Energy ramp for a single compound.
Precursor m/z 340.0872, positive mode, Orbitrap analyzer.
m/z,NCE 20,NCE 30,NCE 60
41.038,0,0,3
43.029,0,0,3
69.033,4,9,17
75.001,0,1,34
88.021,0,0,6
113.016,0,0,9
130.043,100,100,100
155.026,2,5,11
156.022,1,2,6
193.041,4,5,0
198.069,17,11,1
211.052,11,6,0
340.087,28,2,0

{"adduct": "[M+H]+", "fragments": "211.052 C11H12ClO2+, 198.069 C8H12N3OS+, 155.026 C8H8ClO+, 130.043 C4H8N3S+, 69.033 C4H5O+", "formula": "C15H18ClN3O2S", "smiles": "CCc1nnc(NC(=O)CCCOc2ccc(Cl)cc2C)s1"}
